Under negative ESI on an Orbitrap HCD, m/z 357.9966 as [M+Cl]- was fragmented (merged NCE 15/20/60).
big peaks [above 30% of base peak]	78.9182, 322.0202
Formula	C13H14BrN3O2
Fragments	322.0202 C13H13BrN3O2-; 78.9182 Br-
Diagnostic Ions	78.9182 = bromide
Smiles	O=C(O)c1cc(Br)cc(NCCCn2ccnc2)c1
